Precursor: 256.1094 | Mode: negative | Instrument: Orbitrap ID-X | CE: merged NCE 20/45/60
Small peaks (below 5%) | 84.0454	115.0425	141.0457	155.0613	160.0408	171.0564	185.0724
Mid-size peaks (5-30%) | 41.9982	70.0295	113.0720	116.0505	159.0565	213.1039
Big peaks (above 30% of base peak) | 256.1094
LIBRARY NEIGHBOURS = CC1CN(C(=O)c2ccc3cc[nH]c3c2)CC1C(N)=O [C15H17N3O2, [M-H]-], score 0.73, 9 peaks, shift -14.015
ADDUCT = [M-H]-
NEUTRAL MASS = 257.1164
FORMULA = C14H15N3O2
GROUPS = amide, benzene ring, indole, pyrrolidine
SMILES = NC(=O)C1CCN(C(=O)c2ccc3[nH]ccc3c2)C1
